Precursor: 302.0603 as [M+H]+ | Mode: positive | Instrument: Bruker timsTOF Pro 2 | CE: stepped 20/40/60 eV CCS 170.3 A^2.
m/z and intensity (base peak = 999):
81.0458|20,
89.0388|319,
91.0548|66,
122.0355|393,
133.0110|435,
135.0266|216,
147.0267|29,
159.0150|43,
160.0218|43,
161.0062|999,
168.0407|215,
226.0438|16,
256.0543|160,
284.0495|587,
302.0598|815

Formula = C14H11N3O3S
Smiles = O=C(O)Cn1ccc(NC(=O)c2cc3ccccc3s2)n1
